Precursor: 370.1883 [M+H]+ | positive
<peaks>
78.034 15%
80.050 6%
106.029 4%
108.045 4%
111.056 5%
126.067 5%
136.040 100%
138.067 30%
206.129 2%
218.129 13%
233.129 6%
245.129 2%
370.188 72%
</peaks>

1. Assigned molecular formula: C19H23N5O3
2. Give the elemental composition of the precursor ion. C19H24N5O3+
3. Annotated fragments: 218.129 C12H16N3O+; 138.067 C6H8N3O+; 136.040 C7H6NO2+; 80.050 C5H6N+; 78.034 C5H4N+
4. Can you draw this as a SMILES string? COc1ncccc1C(=O)NC1CC12CCN(c1nccn(C)c1=O)CC2
5. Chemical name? 2-methoxy-N-[6-(4-methyl-3-oxo-3,4-dihydropyrazin-2-yl)-6-azaspiro[2.5]octan-1-yl]pyridine-3-carboxamide
6. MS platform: Bruker timsTOF Pro 2
7. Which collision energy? stepped 20/40/60 eV
8. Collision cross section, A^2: 184.1
